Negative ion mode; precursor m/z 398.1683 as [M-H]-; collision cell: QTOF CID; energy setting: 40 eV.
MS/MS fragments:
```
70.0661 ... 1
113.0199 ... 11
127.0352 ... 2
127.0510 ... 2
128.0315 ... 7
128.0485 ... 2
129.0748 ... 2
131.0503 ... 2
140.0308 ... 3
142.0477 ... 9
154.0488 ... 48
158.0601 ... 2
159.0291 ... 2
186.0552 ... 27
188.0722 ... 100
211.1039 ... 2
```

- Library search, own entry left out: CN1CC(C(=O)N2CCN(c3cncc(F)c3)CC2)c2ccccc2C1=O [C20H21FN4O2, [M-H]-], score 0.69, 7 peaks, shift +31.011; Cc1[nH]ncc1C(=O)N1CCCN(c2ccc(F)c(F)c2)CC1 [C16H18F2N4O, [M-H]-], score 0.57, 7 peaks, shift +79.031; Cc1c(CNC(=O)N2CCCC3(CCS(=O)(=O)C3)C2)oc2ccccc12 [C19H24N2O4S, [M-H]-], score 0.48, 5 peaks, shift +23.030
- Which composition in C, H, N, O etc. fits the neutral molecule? C22H23F2N3O2
- Give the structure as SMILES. CN1CC(C(=O)N2CCCN(c3ccc(F)c(F)c3)CC2)c2ccccc2C1=O
